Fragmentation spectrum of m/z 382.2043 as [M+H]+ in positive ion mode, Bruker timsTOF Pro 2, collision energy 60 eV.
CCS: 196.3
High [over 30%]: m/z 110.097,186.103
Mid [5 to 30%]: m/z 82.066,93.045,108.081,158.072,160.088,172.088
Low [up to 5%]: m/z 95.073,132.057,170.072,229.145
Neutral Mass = 381.1965
Precursor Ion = C21H25FN5O+
Fragments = 110.097 C7H12N+; 108.081 C7H10N+; 82.066 C5H8N+
Formula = C21H24FN5O
Rdbe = 12
Groups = amide; tertiary amine; benzene ring; pyridine; piperidine; aryl fluoride
Name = N-(3-fluoro-4-methylphenyl)-2-(4-{[1,2,4]triazolo[4,3-a]pyridin-3-yl}piperidin-1-yl)propanamide
Smiles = Cc1ccc(NC(=O)C(C)N2CCC(c3nnc4ccccn34)CC2)cc1F
